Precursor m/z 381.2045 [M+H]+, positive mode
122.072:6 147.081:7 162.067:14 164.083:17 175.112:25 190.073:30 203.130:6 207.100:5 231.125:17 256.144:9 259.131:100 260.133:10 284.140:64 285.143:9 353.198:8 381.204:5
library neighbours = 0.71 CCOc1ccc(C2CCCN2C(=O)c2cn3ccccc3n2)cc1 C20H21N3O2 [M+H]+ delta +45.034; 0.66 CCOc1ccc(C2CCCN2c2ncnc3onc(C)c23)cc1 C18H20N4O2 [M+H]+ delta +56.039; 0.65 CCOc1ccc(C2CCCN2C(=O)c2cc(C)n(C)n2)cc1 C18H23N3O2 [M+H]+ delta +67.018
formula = C20H24N6O2
fragments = 284.140 C16H18N3O2+, 259.131 C12H15N6O+, 231.125 C12H15N4O+, 190.073 C8H8N5O+, 175.112 C12H15O+
smiles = CCOc1ccc(C2CCCN2C(=O)c2nnn(-c3ccn(C)n3)c2C)cc1
instrument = Bruker timsTOF Pro 2
collision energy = 20 eV
ccs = 197.3
